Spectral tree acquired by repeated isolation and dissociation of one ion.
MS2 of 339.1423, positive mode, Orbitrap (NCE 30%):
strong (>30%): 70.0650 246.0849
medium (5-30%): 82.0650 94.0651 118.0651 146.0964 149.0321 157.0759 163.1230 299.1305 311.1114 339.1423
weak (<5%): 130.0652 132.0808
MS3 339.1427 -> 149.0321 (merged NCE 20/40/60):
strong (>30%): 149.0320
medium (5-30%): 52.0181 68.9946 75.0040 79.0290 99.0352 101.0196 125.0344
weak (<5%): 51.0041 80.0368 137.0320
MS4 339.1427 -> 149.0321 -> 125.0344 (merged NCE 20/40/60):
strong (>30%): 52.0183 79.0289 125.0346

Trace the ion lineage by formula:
C16H18F3N4O+ -(C11H14N2O)-> C5H4F3N2+
- Name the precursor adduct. [M+H]+
- Formula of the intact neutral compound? C16H17F3N4O
- Inferred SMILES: O=C(Cn1ccc(C(F)(F)F)n1)N1CCC(Nc2ccccc2)C1
